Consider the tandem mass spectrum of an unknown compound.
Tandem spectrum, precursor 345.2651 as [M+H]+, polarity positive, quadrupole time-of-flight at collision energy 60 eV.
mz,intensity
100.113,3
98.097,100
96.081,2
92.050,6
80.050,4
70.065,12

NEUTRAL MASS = 344.2576
FORMULA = C20H32N4O
GROUPS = amide; tertiary amine; pyridine
SMILES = CCN(CC(=O)N1CCCC(N(C)Cc2ccccn2)CC1)C1CC1
